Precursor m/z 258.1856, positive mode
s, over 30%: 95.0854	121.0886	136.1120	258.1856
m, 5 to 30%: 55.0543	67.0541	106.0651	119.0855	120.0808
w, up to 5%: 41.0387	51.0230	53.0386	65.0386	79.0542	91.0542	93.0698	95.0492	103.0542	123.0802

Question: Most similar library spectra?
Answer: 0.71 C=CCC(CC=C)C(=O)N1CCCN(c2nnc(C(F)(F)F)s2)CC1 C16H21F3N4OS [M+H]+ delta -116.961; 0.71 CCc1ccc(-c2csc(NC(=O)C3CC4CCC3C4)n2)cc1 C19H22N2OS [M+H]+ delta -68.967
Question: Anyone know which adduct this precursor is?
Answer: [M+H]+
Question: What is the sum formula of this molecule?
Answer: C17H23NO
Question: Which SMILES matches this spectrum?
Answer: Cc1cc(C)c(NC(=O)C2CC3CCC2C3)c(C)c1
Question: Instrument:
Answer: Orbitrap ID-X, MSn scans merged into one pseudo-MS2
Question: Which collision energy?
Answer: NCE 20/40/45/60 merged
